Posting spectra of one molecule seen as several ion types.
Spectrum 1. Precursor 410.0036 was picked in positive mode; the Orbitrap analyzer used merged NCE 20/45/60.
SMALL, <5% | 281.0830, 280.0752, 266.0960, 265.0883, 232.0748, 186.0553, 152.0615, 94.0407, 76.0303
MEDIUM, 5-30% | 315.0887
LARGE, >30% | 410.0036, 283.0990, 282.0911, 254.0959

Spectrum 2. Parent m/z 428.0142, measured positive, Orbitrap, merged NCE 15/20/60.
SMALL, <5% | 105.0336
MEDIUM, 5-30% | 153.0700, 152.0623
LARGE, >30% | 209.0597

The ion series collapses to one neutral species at 427.0069 from 410.0036 as [M+H-H2O]+; 427.0069 from 428.0142 as [M+H]+.
Formula	C20H14INO2
Fragments	from the [M+H-H2O]+ precursor, 283.0990 C20H13NO+, 282.0911 C20H12NO+, 281.0830 C20H11NO+, 254.0959 C19H12N+, 76.0303 C6H4+
Smiles	O=C1c2ccccc2C(O)(c2ccccc2)N1c1ccc(I)cc1
